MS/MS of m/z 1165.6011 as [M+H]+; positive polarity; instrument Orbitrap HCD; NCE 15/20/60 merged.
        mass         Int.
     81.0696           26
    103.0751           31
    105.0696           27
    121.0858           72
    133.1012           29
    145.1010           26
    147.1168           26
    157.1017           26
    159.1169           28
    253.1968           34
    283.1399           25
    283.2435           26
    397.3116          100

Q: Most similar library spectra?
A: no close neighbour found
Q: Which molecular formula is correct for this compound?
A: C56H92O25
Q: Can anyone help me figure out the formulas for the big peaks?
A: 397.3116 C27H41O2+; 147.1168 C11H15+; 133.1012 C10H13+; 121.0858 C5H13O3+; 105.0696 C8H9+
Q: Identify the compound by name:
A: Glyco-diosgenin
Q: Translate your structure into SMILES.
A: CC1CCC2(OC1)OC1CC3C4CC=C5CC(OCCC(COC6OC(CO)C(OC7OC(CO)C(O)C(O)C7O)C(O)C6O)COC6OC(CO)C(OC7OC(CO)C(O)C(O)C7O)C(O)C6O)CCC5(C)C4CCC3(C)C1C2C
